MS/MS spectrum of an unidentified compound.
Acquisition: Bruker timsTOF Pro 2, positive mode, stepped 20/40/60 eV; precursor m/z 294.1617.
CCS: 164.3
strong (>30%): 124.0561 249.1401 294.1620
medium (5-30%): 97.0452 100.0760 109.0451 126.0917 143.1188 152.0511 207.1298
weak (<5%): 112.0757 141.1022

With [M+H]+ as the ion type, we get M = 294.1617 - 1.0073 = 293.1544.
Formula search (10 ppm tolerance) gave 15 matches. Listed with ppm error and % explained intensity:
C15H20FN3O2 +1.6 ppm, 100%
C8H17F2N9O +6.9 ppm, 90%
C10H23N5O3S +7.7 ppm, 87%
In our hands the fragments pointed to C15H20FN3O2: +1.6 ppm, RDBE 7.
MS2 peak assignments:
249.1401 C14H18FN2O+, loss of formamide (or NH3 + CO) (CH3NO)
207.1298 C12H16FN2+, loss of C3H5NO2
152.0511 C8H7FNO+, loss of C7H14N2O
143.1188 C7H15N2O+, loss of C8H6FNO
126.0917 C7H12NO+, loss of C8H9FN2O
124.0561 C7H7FN+, loss of C8H14N2O2
109.0451 C7H6F+, loss of C8H15N3O2; fluorobenzyl
100.0760 C5H10NO+, loss of C10H11FN2O
97.0452 C6H6F+, loss of C9H15N3O2
Fragment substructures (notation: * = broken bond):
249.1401 *C(c1ccc(F)cc1)N1CCCN(C(C)=O)CC1
207.1298 *C(c1ccc(F)cc1)N1CCCN(*)CC1
152.0511 *C(C(N)=O)c1ccc(F)cc1
143.1188 *N1CCCN(C(C)=O)CC1
Solution: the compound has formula C15H20FN3O2 and SMILES C(C(N)=O)(c1ccc(F)cc1)N1CCCN(C(C)=O)CC1.
